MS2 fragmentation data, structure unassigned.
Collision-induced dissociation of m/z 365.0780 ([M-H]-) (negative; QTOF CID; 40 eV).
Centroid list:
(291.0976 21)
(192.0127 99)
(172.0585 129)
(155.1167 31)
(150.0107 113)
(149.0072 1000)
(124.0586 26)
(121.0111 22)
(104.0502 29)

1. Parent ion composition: C17H15F2N2O3S-
2. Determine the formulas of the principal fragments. 192.0127 C9H6NO2S-, 172.0585 C8H8F2NO-, 149.0072 C8H5OS-
3. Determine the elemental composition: C17H16F2N2O3S
4. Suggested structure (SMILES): Cc1ccc(NC(=O)c2ccccc2SCC(N)=O)cc1OC(F)F
